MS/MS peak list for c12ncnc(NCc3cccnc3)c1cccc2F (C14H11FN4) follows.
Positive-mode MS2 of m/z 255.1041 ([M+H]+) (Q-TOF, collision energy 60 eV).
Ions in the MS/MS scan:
BIG PEAKS [over 30%]	92.050, 65.039
MID-SIZE PEAKS [5 to 30%]	119.061
Ion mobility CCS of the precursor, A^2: 157.1
